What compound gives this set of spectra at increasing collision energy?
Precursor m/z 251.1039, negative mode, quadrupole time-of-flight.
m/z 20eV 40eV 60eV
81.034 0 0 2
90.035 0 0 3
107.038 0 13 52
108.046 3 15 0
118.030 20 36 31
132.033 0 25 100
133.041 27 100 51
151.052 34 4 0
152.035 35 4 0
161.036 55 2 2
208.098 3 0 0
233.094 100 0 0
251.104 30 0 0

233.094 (C12H13N2O3-) rules the low-energy spectrum, and 132.033 (C7H4N2O-) rules the high-energy one.
{"adduct": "[M-H]-", "fragments": "233.094 C12H13N2O3-, 161.036 C8H5N2O2-, 151.052 C7H7N2O2-, 133.041 C7H5N2O-, 132.033 C7H4N2O-, 118.030 C7H4NO-, 108.046 C6H6NO-, 107.038 C6H5NO-", "formula": "C12H16N2O4", "smiles": "CC(C)C(O)C(=O)Nc1ccc(O)cc1C(N)=O"}
